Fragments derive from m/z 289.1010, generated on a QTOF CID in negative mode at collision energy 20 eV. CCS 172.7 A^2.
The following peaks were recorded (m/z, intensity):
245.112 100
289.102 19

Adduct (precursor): [M-H]-. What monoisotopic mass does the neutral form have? 290.1089. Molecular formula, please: C15H18N2O2S. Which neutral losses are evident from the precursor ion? CO2 (carbon dioxide) to 245.112. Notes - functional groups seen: carboxylic acid; tertiary amine; pyrrolidine; thiazole. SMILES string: O=C(O)c1csc(CN2CC3C4C=CC(CC4)C3C2)n1.
